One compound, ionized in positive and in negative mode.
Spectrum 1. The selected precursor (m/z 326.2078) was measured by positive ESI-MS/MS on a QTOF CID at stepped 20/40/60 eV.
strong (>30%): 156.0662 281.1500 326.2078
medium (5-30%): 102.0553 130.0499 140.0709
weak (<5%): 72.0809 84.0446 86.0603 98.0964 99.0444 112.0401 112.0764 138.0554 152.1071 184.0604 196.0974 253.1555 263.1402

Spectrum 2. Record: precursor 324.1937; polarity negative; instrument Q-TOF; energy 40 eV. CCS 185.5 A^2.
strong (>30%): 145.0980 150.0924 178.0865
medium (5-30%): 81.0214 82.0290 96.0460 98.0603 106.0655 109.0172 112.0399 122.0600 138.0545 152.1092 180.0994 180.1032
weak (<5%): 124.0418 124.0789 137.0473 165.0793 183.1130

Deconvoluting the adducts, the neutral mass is 325.2005 from 326.2078 as [M+H]+; 325.2010 from 324.1937 as [M-H]-.
{"formula": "C16H27N3O4", "fragments": "from the [M+H]+ precursor, 281.1500 C14H21N2O4+, 156.0662 C7H10NO3+, 140.0709 C7H10NO2+, 130.0499 C5H8NO3+, 102.0553 C4H8NO2+", "smiles": "C(CN(CC(=O)O)C(=O)C1CC(=O)N(C2CCCC2)C1)N(C)C"}
